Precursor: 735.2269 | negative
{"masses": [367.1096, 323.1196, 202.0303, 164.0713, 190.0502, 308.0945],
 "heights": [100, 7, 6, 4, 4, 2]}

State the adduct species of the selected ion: [2M-H]-
Give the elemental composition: C20H17FN2O4
Annotate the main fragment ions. 367.1096 C20H16FN2O4-; 323.1196 C19H16FN2O2-; 164.0713 C9H10NO2-
rdbe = 13
Substructures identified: carboxylic acid; amide; benzene ring; aryl fluoride
Common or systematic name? 3-(4-{2-[2-(4-fluorophenyl)-1,3-oxazol-4-yl]acetamido}phenyl)propanoic acid
SMILES: O=C(O)CCc1ccc(NC(=O)Cc2coc(-c3ccc(F)cc3)n2)cc1
Which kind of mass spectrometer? Bruker timsTOF Pro 2
Collision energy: 60 eV
Collision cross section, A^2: 252.8
